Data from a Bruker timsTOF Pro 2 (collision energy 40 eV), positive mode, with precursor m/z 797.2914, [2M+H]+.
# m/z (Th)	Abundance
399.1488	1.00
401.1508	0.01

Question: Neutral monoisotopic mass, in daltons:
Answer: 398.1413
Question: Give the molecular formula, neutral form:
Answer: C20H22N4O3S
